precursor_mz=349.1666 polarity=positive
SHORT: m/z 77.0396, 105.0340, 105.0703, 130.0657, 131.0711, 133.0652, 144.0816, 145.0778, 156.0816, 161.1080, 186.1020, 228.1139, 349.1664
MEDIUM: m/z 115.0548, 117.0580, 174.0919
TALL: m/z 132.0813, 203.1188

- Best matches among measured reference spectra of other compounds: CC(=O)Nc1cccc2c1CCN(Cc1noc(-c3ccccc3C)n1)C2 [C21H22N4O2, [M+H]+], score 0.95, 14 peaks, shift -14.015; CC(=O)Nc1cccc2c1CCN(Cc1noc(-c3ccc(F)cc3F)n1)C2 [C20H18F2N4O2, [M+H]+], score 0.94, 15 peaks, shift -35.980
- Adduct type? [M+H]+
- Exact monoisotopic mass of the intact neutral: 348.1586
- Candidate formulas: C20H20N4O2 (+2.0 ppm), C12H21F5N4O2 (+2.5 ppm), C16H16N10 (+9.7 ppm); 63 CHNOPSFCl formulas within 10 ppm
- Deduce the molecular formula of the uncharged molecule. C20H20N4O2
- Annotate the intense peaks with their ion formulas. 203.1188 C12H15N2O+, 174.0919 C11H12NO+, 132.0813 C9H10N+
- Unsaturation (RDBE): 13
- Proposed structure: CC(=O)Nc1cccc2c1CCN(Cc1noc(-c3ccccc3)n1)C2
- MS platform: Bruker timsTOF Pro 2
- Energy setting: stepped 20/40/60 eV
- CCS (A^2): 188.4
